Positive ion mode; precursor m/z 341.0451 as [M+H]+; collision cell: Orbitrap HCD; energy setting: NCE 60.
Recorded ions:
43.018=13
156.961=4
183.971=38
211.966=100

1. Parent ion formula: C15H15Cl2N2O3+
2. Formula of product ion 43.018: C2H3O+
3. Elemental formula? C15H14Cl2N2O3
4. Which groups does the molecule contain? amide, benzene ring, morpholine, aryl chloride
5. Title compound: [3-(2,6-Dichloro-phenyl)-5-methyl-isoxazol-4-yl]-morpholin-4-yl-methanone
6. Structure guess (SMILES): Cc1onc(-c2c(Cl)cccc2Cl)c1C(=O)N1CCOCC1
